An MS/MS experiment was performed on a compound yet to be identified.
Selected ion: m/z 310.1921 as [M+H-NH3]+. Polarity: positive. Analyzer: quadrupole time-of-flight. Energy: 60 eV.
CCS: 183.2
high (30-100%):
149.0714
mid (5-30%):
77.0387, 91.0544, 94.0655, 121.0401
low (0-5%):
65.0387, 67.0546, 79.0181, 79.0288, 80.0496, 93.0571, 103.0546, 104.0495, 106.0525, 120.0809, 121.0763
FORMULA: C19H26N4O
SMILES: CC(C)c1ccc(C(N)CNC(=O)c2n[nH]c3c2CCCC3)cc1
